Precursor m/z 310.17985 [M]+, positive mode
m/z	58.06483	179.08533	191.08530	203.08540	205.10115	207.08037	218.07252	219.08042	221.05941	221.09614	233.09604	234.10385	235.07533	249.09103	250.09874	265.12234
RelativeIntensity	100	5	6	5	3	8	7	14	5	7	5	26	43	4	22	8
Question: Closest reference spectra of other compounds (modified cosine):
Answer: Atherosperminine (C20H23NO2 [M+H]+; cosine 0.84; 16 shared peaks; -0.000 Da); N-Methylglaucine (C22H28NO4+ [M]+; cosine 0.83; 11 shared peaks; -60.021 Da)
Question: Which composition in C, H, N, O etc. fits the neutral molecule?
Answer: C20H24NO2+
Question: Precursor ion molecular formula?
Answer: C20H24NO2+
Question: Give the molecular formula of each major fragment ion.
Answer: 265.12234 C18H17O2+, 250.09874 C17H14O2+, 235.07533 C16H11O2+, 234.10385 C17H14O+, 219.08042 C16H11O+, 218.07252 C16H10O+, 207.08037 C15H11O+, 58.06483 C3H8N+
Question: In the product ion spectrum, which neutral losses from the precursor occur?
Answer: C2H7N (dimethylamine or ethylamine) to 265.12234
Question: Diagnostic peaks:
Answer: 58.06483 = dimethyliminium
Question: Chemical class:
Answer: Aporphines
Question: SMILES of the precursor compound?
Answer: COc1cc2c3c(c1OC)-c1ccccc1CC3[N+](C)(C)CC2
Question: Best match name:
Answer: N-Methylnuciferine
Question: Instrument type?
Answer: Orbitrap ID-X
Question: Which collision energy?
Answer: NCE 60%
